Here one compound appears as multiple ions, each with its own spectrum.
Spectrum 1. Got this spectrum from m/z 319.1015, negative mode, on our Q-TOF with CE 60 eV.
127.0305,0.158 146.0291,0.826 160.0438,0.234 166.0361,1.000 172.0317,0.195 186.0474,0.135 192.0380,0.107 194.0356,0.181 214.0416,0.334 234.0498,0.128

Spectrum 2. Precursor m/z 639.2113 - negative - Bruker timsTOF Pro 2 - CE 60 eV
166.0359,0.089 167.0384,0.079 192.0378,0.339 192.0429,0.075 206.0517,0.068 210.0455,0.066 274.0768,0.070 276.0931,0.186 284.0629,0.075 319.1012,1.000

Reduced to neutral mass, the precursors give 320.1088 from 319.1015 as [M-H]-, 320.1093 from 639.2113 as [2M-H]-.
Formula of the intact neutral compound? C15H14F2N4O2. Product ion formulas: from the [M-H]- precursor, 172.0317 C9H3FN3-, 166.0361 C8H4F2N2-, 160.0438 C9H5FN2-, 146.0291 C8H3FN2-, 127.0305 C8H3N2-. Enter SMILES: NC(=O)C12CC(CN1C(=O)c1ccc3[nH]c(C(F)F)nc3c1)C2.
